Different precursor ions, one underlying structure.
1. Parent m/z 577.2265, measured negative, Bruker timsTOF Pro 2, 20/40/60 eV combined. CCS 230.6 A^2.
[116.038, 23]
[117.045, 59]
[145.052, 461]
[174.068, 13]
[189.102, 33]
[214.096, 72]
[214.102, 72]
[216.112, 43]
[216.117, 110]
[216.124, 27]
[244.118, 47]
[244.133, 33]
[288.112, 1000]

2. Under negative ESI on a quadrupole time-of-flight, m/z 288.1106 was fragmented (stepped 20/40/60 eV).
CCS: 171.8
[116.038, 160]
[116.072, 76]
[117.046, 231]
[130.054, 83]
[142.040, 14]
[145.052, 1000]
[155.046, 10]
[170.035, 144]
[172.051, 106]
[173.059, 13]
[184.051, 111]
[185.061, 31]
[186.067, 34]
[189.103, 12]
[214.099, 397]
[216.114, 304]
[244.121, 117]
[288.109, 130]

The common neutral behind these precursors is 289.1169 from 577.2265 as [2M-H]-; 289.1179 from 288.1106 as [M-H]-.
FORMULA: C13H15N5O3
FRAGMENTS: from the [M-H]- precursor, 244.121 C12H14N5O-; 185.061 C12H9O2-; 145.052 C7H5N4-; 116.072 C5H10NO2-
SMILES: CCCN(CC(=O)O)C(=O)c1ccc(-n2cnnn2)cc1
